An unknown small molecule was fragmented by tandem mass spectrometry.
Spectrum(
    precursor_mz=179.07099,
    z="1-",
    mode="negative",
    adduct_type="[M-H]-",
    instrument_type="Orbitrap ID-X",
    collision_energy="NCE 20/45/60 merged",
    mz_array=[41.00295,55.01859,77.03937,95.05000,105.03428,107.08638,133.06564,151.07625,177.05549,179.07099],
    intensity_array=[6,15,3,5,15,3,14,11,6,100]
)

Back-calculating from [M-H]-, 179.07099 + 1.0073 yields a neutral mass of 180.0783 Da.
For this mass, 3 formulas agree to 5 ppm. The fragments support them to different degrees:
C8H14F2S -0.9 ppm, 12%
C10H12O3 -2.1 ppm, 100%
C5H13ClN4O +2.7 ppm, 27%
Unlike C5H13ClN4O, C10H12O3 can explain m/z 133.06564, namely as C9H9O-.
Of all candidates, C10H12O3 explains the product ions best (-2.1 ppm, RDBE 5).
So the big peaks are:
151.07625 C9H11O2-, loss of carbon monoxide (CO)
133.06564 C9H9O-, loss of CH2O2
107.08638 C8H11-, loss of C2O3
105.03428 C7H5O-, loss of C3H6O2 (methyl acetate or propionic acid)
95.05000 C6H7O-, loss of C4H4O2
Fragment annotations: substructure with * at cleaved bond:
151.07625 *c1c(CC)cc(O)c(C)c1O
The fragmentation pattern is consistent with c1(C)c(O)cc(CC)c(C=O)c1O, formula C10H12O3.
Which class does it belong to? Organooxygen compounds / Carbonyl compounds
